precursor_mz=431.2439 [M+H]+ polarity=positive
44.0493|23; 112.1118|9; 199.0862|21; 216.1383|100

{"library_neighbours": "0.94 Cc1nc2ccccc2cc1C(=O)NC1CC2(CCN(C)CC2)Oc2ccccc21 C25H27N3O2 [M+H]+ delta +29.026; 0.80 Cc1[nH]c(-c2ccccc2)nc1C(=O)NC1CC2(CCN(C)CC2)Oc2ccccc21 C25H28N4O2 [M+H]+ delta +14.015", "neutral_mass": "430.2369", "formula": "C26H30N4O2", "fragments": "216.1383 C14H18NO+, 199.0862 C12H11N2O+, 112.1118 C7H14N+, 44.0493 C2H6N+", "smiles": "Cc1ccccc1-n1ncc(C(=O)NC2CC3(CCN(C)CC3)Oc3ccccc32)c1C", "instrument": "Orbitrap ID-X", "collision_energy": "30% (normalized)"}
